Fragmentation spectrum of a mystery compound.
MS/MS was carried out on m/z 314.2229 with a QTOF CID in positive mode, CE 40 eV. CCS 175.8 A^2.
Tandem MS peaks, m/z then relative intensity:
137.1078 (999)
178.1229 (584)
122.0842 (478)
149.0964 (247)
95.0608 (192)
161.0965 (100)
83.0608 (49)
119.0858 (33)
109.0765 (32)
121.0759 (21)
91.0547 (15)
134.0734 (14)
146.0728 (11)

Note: [M+H]+ assumed; M = 314.2229 - 1.0073 = 313.2156 Da.
Formula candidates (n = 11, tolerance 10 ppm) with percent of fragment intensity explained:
C19H27N3O +0.7 ppm, 99%
C16H28FN3O2 -3.0 ppm, 96%
C12H24FN9 +5.6 ppm, 66%
Since C19H27N3O explains more fragment intensity than any rival, it was chosen (+0.7 ppm, RDBE 8).
With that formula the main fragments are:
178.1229 C11H16NO+, loss of C8H12N2
161.0965 C11H13O+, loss of C8H15N3
149.0964 C10H13O+, loss of C9H15N3
137.1078 C8H13N2+, loss of C11H15NO
122.0842 C7H10N2+, loss of C12H18NO
119.0858 C9H11+, loss of C10H17N3O
83.0608 C4H7N2+, loss of C15H21NO
Portions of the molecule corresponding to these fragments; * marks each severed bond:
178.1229 *N1CCc2cccc(OC)c2CC1
161.0965 *CCc1cccc(OC)c1CC*
137.1078 *Cc1c[nH]nc1C(C)(C)C
122.0842 *c1c[nH]nc1C(C)(C)C
Answer: C19H27N3O, COc1cccc2c1CCN(Cc1c[nH]nc1C(C)(C)C)CC2
